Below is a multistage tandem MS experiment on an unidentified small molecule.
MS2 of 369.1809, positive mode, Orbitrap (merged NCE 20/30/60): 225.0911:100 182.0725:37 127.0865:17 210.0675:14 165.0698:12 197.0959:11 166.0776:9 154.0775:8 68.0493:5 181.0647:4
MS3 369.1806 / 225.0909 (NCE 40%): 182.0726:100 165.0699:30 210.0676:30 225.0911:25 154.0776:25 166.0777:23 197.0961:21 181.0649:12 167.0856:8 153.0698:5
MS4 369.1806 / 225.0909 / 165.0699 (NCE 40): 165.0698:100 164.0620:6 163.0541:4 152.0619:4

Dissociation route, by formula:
C21H25N2O4+, minus C6H12N2O2 gives C15H13O2+, minus C2H4O2 gives C13H9+
Give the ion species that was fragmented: [M+H]+
Formula: C21H24N2O4
Annotated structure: COc1ccc(-c2ccccc2C)c(C(=O)N2CC(O)C(CC(N)=O)C2)c1
Q: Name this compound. rac-2-[(3R,4S)-4-hydroxy-1-{4-methoxy-2'-methyl-[1,1'-biphenyl]-2-carbonyl}pyrrolidin-3-yl]acetamide
